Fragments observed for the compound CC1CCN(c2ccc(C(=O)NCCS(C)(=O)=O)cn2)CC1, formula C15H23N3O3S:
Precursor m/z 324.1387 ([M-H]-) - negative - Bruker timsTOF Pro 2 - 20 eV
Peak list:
{78.987, 100} CH3O2S-
{324.140, 89} C15H22N3O3S-
{93.004, 11}
{63.962, 7} O2S-
{218.129, 5} C12H16N3O-
